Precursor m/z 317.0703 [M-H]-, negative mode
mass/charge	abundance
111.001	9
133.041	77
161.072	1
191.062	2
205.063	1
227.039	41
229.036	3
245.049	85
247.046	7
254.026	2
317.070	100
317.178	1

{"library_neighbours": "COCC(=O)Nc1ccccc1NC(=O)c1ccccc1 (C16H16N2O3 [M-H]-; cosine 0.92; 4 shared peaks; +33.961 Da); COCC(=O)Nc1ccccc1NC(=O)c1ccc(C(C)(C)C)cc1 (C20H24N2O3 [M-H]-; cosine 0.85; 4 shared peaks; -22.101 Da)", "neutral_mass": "318.0771", "candidate_formulas": "C9H14F4N4O2S (+0.7 ppm), C16H15ClN2O3 (+1.4 ppm), C7H20ClN6O2PS (-5.9 ppm), C11H12F6N2O2 (-8.6 ppm); 77 CHNOPSFCl formulas within 10 ppm", "formula": "C16H15ClN2O3", "smiles": "COCC(=O)Nc1ccccc1NC(=O)c1ccc(Cl)cc1", "instrument": "Bruker timsTOF Pro 2", "collision_energy": "20/40/60 eV combined", "ccs": "172.3"}
